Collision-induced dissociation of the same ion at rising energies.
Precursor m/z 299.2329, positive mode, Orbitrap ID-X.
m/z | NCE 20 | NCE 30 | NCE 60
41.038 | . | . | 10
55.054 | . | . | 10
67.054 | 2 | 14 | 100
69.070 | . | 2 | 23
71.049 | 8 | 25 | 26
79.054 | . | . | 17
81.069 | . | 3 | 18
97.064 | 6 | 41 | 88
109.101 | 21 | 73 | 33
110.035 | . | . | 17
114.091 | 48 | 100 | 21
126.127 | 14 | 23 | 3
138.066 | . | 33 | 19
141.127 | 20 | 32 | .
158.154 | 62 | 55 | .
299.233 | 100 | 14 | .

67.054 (C5H7+) becomes the base peak at high energy, while 299.233 (C16H31N2O3+) holds that role at low energy.
ADDUCT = [M+H]+
FRAGMENTS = 158.154 C9H20NO+; 141.127 C9H17O+; 126.127 C8H16N+; 114.091 C6H12NO+; 109.101 C8H13+; 97.064 C6H9O+; 81.069 C6H9+; 79.054 C6H7+
FORMULA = C16H30N2O3
SMILES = C1COCCC1C(N)C(=O)NC1CC(OC)C1(CC)CC
